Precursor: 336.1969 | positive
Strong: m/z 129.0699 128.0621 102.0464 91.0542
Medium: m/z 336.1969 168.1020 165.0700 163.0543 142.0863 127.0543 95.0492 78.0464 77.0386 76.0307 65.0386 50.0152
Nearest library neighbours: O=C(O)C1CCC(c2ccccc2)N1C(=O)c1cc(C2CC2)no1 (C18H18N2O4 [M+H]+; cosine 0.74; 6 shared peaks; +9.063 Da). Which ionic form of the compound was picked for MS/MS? [M+H]+. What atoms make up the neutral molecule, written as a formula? C22H25NO2. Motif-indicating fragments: 77.0386 = phenyl. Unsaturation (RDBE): 11. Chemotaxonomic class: Diphenylmethanes. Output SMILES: O=C(O)C1CCCN(CCC=C(c2ccccc2)c2ccccc2)C1. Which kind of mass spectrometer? Orbitrap ID-X, MSn scans merged into one pseudo-MS2. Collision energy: merged NCE 20/40/45/60.
